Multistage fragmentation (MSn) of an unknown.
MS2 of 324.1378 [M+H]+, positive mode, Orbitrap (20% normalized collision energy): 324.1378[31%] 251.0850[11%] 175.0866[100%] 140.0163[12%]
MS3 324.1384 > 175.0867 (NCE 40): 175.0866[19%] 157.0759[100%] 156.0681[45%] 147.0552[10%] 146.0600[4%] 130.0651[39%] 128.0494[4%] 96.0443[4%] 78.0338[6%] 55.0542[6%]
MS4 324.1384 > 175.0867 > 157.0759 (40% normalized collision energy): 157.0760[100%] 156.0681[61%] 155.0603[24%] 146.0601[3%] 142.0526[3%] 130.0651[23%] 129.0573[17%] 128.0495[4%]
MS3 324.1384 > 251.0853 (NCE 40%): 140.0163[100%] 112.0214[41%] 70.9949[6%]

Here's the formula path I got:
C15H22N3O3S+ -(C5H11NO2S)-> C10H11N2O+ -(H2O)-> C10H9N2+
Composition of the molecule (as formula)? C15H21N3O3S
Propose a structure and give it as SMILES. CS(=O)(=O)C1CCN(C(=O)c2cccnc2N2CCCC2)C1
